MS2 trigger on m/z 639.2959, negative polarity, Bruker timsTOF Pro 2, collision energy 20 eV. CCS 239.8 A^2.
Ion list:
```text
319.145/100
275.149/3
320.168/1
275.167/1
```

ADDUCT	[2M-H]-
FORMULA	C12H24N4O4S
PRECURSOR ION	C24H47N8O8S2-
